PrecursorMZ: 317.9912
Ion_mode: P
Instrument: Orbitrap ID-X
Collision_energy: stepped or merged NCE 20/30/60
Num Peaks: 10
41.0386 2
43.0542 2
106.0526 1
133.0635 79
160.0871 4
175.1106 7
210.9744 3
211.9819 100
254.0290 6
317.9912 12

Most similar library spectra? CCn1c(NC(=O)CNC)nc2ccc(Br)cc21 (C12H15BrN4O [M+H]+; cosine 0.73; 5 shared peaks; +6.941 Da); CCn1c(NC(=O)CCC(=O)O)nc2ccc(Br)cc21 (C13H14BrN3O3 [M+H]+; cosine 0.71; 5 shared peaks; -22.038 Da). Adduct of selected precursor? [M+H]+. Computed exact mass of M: 316.9834. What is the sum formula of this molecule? C10H12BrN3O2S. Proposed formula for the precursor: C10H13BrN3O2S+. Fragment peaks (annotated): 211.9819 C7H7BrN3+; 133.0635 C7H7N3+. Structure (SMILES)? CC(C)S(=O)(=O)n1c(N)nc2ccc(Br)cc21.
